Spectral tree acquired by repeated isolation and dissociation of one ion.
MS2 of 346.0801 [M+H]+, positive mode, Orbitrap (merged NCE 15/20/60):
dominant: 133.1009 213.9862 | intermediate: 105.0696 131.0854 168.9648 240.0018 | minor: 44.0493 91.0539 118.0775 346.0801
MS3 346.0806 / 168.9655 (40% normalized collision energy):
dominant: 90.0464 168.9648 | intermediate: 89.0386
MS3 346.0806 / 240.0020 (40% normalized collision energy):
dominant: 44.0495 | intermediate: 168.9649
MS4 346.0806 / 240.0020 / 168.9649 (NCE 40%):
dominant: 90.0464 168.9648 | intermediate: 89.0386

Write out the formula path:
C18H21BrNO+, minus C11H15NO gives C7H6Br+
C18H21BrNO+, minus C8H10 gives C10H11BrNO+, minus C3H5NO gives C7H6Br+
{"formula": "C18H20BrNO", "smiles": "Cc1ccc(C)c(C(C)NC(=O)Cc2ccc(Br)cc2)c1"}
